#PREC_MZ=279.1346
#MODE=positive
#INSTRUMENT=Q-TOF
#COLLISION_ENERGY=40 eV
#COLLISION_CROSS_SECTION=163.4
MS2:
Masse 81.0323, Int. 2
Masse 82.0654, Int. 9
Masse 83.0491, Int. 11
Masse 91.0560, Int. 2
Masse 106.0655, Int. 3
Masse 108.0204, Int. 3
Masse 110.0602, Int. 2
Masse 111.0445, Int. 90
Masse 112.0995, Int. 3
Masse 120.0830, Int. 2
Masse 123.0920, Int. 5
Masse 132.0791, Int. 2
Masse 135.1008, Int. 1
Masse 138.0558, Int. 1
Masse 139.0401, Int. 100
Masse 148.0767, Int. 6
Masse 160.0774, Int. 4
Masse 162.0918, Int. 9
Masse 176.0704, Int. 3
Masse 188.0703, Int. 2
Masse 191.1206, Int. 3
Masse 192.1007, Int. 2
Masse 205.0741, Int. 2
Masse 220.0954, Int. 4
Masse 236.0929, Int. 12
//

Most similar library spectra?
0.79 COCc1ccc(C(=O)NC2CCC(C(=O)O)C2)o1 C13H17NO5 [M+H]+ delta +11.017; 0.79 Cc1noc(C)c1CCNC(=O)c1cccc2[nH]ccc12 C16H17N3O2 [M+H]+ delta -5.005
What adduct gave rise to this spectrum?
[M+H-CH3OH]+
Candidate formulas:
C15H22N2O5 (+2.1 ppm), C13H27O6P (-3.2 ppm), C13H19FN6O2 (-5.8 ppm), C15H25ClF2O2 (+7.8 ppm); 28 CHNOPSFCl formulas within 10 ppm
What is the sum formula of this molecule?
C15H22N2O5
Notes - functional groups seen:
amide, methoxy, pyrrolidine, furan
Identify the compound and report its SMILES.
C1CCC(COC)(C(=O)NC)N1C(=O)c1ccc(COC)o1
